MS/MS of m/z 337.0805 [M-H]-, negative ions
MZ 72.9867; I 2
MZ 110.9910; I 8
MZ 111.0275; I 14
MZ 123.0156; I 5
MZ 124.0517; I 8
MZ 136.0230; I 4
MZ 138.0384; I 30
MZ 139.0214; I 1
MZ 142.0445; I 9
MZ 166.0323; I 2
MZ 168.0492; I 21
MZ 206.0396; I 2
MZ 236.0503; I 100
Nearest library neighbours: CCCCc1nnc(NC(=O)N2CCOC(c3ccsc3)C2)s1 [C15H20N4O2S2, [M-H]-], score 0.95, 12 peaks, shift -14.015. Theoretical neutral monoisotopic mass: 338.0871. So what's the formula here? C14H18N4O2S2. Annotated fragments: 236.0503 C10H10N3O2S-; 168.0492 C8H10NOS-; 142.0445 C5H8N3S-; 138.0384 C7H8NS-; 136.0230 C7H6NS-; 123.0156 C6H5NS-; 111.0275 C6H7S-; 110.9910 C5H3OS-. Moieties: urea, morpholine, thiophene. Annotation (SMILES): CCCc1nnc(NC(=O)N2CCOC(c3ccsc3)C2)s1. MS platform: Bruker timsTOF Pro 2. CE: 40 eV. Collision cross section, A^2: 186.5.
